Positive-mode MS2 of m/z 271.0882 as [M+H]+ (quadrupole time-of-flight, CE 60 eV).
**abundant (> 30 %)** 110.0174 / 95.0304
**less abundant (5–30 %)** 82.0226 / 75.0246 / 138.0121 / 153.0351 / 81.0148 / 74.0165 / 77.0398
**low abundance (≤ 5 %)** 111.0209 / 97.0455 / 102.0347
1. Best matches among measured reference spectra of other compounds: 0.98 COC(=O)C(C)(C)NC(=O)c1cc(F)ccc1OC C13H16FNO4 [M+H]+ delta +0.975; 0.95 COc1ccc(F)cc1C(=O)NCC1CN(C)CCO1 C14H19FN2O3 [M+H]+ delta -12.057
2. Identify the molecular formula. C15H11FN2O2
3. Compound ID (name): N-(4-cyanophenyl)-5-fluoro-2-methoxybenzamide
4. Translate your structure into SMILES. COc1ccc(F)cc1C(=O)Nc1ccc(C#N)cc1
